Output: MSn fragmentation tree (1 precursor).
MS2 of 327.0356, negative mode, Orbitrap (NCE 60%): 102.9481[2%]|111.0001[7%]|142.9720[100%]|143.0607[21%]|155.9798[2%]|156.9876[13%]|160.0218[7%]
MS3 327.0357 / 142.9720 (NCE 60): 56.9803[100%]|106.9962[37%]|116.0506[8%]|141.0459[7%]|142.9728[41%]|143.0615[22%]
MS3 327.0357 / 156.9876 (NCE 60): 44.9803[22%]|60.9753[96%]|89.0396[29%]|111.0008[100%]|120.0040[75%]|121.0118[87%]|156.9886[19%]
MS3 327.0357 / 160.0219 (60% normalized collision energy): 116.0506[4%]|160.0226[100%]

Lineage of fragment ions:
C17H12ClN2OS-, minus C11H8N2O gives C6H4ClS-
C17H12ClN2OS-, minus C10H6N2O gives C7H6ClS-
{"adduct": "[M-H]-", "formula": "C17H13ClN2OS", "name": "2-[(4-chlorophenyl)sulfanyl]-N-(5-quinolinyl)acetamide", "smiles": "O=C(CSc1ccc(Cl)cc1)Nc1cccc2ncccc12"}
